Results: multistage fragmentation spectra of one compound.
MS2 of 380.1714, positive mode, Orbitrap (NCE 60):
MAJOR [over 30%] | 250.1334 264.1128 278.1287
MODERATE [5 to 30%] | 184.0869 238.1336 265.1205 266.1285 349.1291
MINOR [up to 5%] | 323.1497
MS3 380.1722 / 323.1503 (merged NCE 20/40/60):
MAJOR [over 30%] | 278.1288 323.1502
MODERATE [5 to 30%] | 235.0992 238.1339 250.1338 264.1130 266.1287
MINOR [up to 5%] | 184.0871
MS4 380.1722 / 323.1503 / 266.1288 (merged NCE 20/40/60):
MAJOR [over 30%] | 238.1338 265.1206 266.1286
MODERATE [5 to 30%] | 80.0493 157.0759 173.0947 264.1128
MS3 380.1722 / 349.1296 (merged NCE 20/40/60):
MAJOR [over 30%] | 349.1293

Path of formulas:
C20H22N5O3+, minus C2H3NO gives C18H19N4O2+, minus C2H3NO gives C16H16N3O+
C20H22N5O3+, minus CH5N gives C19H17N4O3+
Adduct	[M+H]+
Formula	C20H21N5O3
Smiles	CNC(=O)NC(=O)Cn1c2c(c(=O)n3nc(-c4cccc(C)c4)cc13)CCC2
